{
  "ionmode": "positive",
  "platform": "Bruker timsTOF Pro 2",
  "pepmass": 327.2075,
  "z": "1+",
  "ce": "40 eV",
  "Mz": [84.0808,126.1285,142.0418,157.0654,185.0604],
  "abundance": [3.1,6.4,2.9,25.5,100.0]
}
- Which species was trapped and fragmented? [M+H]+
- Annotate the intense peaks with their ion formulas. 185.0604 C12H9O2+, 157.0654 C11H9O+, 126.1285 C8H16N+, 84.0808 C5H10N+
- Product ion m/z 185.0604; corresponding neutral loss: C8H18N2
- Which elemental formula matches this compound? C20H26N2O2
- Sum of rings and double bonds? 9
- SMILES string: COc1ccc2cc(C(=O)NC3CCN(C(C)C)CC3)ccc2c1
